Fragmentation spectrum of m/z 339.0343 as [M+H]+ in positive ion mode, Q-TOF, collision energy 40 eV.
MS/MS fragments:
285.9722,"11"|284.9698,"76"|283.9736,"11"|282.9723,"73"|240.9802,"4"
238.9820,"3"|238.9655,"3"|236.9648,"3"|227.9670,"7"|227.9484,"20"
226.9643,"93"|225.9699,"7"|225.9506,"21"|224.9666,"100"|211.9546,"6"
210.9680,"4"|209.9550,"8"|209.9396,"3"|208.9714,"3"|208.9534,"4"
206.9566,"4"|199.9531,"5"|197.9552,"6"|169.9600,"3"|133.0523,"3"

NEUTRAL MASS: 338.0266
PRECURSOR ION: C14H16BrN2O3+
FRAGMENTS: 282.9723 C10H8BrN2O3+, 224.9666 C8H6BrN2O+, 208.9714 C8H6BrN2+, 206.9566 C8H4BrN2+
NEUTRAL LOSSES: C4H8 (butene) to 282.9723
FORMULA: C14H15BrN2O3
RDBE: 8
GROUPS: ester; benzene ring; pyrimidine; aryl bromide
SMILES: CC(C)(C)OC(=O)Cn1cnc2ccc(Br)cc2c1=O
